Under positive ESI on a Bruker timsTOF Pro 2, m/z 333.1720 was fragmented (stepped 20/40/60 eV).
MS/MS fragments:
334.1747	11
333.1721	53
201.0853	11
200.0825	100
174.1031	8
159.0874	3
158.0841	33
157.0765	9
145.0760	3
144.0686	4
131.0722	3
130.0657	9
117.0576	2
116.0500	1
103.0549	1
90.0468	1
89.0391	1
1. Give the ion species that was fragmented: [M+H]+
2. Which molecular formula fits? C20H20N4O
3. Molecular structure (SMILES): O=C(NCc1ccc(-n2ccnc2)cc1)NCC1Cc2ccccc21
